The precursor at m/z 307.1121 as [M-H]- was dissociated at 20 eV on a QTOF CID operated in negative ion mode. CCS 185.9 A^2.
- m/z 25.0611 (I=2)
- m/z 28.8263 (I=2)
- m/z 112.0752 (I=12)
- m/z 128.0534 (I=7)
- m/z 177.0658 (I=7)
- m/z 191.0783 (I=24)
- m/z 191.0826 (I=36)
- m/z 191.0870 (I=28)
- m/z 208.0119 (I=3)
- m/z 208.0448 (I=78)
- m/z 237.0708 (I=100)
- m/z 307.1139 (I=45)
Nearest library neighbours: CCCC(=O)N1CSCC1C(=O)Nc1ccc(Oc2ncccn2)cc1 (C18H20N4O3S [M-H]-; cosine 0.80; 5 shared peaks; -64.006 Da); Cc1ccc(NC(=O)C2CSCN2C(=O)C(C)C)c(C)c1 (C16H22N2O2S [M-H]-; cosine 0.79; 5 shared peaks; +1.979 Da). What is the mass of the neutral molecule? 308.1195. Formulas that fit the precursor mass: C15H20N2O3S (-0.3 ppm), C9H21N6O2PS (+3.1 ppm), C12H21FN2O4S (-4.0 ppm), C12H18F6O2 (-5.6 ppm), C11H21F4O3P (+9.5 ppm); 43 CHNOPSFCl formulas within 10 ppm. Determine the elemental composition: C15H20N2O3S. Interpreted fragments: 237.0708 C11H13N2O2S-, 208.0448 C10H10NO2S-, 191.0826 C10H11N2O2-, 177.0658 C9H9N2O2-, 128.0534 C6H10NS-. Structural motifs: amide, methoxy, thioether, benzene ring. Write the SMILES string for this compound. COc1ccc(NC(=O)C2CSCN2C(=O)C(C)C)cc1.
